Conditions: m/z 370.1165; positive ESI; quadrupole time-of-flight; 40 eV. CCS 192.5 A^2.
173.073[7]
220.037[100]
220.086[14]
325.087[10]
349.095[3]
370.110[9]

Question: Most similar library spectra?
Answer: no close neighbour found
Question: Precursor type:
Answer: [M+Na]+
Question: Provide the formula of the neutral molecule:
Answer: C20H17N3O3
Question: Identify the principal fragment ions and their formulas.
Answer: 220.037 C12H7NNaO2+
Question: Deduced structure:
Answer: NC(=O)C(NC(=O)c1ccc(-c2ccccc2)[nH]c1=O)c1ccccc1
